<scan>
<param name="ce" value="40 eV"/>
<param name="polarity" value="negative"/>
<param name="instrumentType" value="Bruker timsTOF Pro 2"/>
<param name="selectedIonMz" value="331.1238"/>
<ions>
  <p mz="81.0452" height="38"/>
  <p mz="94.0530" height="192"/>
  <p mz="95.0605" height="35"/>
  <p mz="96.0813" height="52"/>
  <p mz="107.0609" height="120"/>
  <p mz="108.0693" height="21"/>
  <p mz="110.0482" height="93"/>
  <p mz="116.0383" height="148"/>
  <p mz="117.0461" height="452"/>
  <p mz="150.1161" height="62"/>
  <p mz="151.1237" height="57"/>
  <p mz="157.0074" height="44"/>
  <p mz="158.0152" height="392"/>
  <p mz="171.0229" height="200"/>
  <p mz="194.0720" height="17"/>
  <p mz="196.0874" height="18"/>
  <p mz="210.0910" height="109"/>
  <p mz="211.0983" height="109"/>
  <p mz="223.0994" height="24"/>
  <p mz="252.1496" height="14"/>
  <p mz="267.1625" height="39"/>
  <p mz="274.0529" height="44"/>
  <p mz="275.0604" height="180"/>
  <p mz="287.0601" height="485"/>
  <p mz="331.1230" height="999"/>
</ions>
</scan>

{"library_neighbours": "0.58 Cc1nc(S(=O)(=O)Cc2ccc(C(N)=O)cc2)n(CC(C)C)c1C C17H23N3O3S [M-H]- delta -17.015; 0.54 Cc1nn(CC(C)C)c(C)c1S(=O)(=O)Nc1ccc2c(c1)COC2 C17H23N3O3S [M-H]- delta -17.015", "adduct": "[M-H]-", "formula": "C16H20N4O2S", "precursor_ion": "C16H19N4O2S-", "smiles": "Cc1nn(CC(C)C)c(C)c1S(=O)(=O)Nc1ccccc1C#N"}
